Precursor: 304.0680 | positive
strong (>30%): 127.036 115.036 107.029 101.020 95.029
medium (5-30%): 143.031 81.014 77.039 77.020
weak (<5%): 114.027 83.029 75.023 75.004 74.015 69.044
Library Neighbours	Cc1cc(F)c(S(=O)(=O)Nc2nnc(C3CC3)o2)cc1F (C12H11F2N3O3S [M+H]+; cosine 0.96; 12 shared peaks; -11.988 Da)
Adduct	[M+H]+
Formula	C10H11F2N5O2S
Diagnostic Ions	77.039 = phenyl
Smiles	Cc1cc(S(=O)(=O)NCc2nnn(C)n2)c(F)cc1F
Instrument	Bruker timsTOF Pro 2
Collision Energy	60 eV
Ccs	161.7
